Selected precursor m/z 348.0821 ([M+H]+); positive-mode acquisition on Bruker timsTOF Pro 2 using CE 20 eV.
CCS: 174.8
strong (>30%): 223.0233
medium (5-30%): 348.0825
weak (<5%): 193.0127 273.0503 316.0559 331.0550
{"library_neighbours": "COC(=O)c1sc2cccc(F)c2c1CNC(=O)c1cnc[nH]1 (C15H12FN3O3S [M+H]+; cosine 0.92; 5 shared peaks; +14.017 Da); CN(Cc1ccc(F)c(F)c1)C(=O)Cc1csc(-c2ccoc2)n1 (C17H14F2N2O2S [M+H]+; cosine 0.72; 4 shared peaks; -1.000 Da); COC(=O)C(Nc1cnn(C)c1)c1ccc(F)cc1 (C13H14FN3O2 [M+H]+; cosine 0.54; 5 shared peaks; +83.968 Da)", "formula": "C16H14FN3O3S", "fragments": "316.0559 C15H11FN3O2S+; 223.0233 C11H8FO2S+", "rdbe": "11", "smiles": "COC(=O)c1sc2cccc(F)c2c1CNC(=O)c1nccn1C"}
